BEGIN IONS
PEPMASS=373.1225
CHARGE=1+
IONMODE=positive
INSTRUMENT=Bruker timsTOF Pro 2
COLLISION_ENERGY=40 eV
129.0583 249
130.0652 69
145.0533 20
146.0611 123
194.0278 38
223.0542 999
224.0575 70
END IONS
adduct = [M+H]+
formula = C19H20N2O4S
smiles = COc1ccc(C(CO)N(C)S(=O)(=O)c2cccc3cnccc23)cc1
name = N-[2-hydroxy-1-(4-methoxyphenyl)ethyl]-N-methylisoquinoline-5-sulfonamide
